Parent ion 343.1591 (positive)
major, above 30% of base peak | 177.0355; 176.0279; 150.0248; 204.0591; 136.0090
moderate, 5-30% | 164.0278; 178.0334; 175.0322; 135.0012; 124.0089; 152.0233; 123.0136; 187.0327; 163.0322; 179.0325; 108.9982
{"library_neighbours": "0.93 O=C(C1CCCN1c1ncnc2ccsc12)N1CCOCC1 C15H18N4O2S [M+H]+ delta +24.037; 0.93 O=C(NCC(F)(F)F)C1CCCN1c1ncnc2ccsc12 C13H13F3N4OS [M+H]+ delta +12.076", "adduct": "[M+H]+", "candidate_formulas": "C18H22N4OS (+1.1 ppm), C14H27FO6S (+1.7 ppm), C20H20F2N2O (-7.4 ppm); 54 CHNOPSFCl formulas within 10 ppm", "formula": "C18H22N4OS", "smiles": "C1CCC(C(=O)N2CC3CCCC3C2)N1c1ncnc2sccc12", "name": "2-{octahydrocyclopenta[c]pyrrole-2-carbonyl}-1-{thieno[2,3-d]pyrimidin-4-yl}pyrrolidine", "instrument": "Bruker timsTOF Pro 2", "collision_energy": "60 eV", "ccs": "182.1"}
